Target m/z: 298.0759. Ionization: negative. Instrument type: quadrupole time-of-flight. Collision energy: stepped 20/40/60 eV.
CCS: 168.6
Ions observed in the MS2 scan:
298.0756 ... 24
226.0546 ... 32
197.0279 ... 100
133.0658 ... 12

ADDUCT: [M-H]-
FORMULA: C13H17NO5S
NAME: 2-(N-methyl-2-methyl-2,3-dihydro-1-benzofuran-5-sulfonamido)propanoic acid
SMILES: CC1Cc2cc(S(=O)(=O)N(C)C(C)C(=O)O)ccc2O1
